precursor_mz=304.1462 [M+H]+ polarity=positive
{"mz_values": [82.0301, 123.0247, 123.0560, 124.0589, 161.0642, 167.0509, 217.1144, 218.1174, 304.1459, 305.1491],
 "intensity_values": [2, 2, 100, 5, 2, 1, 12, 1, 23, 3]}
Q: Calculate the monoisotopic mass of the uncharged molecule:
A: 303.1383
Q: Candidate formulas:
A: C9H18FN9S (-0.2 ppm), C13H19F2N3O3 (-1.7 ppm), C16H18FN3O2 (+2.0 ppm), C16H21N3OS (-5.3 ppm); 28 CHNOPSFCl formulas within 10 ppm
Q: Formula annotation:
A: C16H18FN3O2
Q: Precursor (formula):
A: C16H19FN3O2+
Q: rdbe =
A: 9
Q: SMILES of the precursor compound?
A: Cc1c(C(=O)N2CCOC(c3ccc(F)cc3)C2)cnn1C
Q: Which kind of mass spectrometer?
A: Bruker timsTOF Pro 2
Q: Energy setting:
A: stepped 20/40/60 eV
Q: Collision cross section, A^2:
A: 172.5
